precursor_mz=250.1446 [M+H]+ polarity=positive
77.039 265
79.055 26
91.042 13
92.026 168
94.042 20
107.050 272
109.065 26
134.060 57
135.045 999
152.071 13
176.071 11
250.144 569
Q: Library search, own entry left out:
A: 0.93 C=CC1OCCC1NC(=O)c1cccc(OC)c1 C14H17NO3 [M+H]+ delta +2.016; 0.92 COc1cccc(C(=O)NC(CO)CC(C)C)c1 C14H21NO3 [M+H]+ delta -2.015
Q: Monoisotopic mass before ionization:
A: 249.1365
Q: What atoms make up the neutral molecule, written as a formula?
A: C14H19NO3
Q: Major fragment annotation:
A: 135.045 C8H7O2+; 134.060 C8H8NO+; 107.050 C7H7O+; 92.026 C6H4O+; 77.039 C6H5+
Q: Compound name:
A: N-(4,4-dimethyloxolan-3-yl)-3-methoxybenzamide
Q: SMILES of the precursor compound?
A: c1cc(OC)cc(C(=O)NC2COCC2(C)C)c1
Q: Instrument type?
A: Bruker timsTOF Pro 2
Q: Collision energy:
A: 20/40/60 eV combined
